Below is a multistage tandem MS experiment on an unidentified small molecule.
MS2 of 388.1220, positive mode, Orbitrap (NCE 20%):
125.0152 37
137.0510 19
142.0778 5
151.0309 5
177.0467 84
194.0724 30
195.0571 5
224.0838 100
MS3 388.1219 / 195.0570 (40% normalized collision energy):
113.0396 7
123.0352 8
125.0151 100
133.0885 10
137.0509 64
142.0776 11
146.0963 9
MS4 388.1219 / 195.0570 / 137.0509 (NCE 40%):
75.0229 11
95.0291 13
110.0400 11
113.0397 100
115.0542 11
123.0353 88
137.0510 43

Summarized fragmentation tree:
C20H20ClFN3O2+, minus C9H8FN3O gives C11H12ClO+
Question: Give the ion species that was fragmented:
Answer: [M+H]+
Question: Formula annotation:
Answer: C20H19ClFN3O2
Question: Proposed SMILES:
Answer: c1(-c2ccc(F)cc2)noc(CNC2(Cc3ccc(Cl)cc3)CCOC2)n1
